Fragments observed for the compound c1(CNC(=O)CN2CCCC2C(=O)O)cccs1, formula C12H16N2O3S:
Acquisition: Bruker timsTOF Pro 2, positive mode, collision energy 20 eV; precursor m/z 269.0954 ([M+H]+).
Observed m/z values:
97.0108 (66); 100.0760 (7); 128.0711 (71); 171.0773 (9); 223.0903 (100); 269.0964 (19)
